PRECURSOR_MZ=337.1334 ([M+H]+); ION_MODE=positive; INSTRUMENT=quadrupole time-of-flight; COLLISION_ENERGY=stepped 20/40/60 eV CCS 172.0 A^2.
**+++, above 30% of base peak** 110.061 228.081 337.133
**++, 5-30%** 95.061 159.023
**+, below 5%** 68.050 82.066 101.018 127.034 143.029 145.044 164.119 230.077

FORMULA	C15H20N4O3S
SMILES	Cc1ccc(OC2CCN(S(=O)(=O)c3cn(C)c(C)n3)C2)cn1
